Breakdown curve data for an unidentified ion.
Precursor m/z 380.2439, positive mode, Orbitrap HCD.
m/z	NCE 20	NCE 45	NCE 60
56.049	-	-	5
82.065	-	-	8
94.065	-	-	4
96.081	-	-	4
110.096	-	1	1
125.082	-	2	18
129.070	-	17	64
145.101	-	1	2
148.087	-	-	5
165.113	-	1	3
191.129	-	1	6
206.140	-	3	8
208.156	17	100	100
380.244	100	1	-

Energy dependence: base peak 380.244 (C22H30N5O+) at low CE -> 208.156 (C10H18N5+) at high CE.
ADDUCT	[M+H]+
FRAGMENTS	208.156 C10H18N5+, 129.070 C10H9+, 125.082 C5H9N4+
FORMULA	C22H29N5O
SMILES	C1NCCn2c1nnc2C1CCN(C(=O)CC2CCc3ccccc3C2)CC1
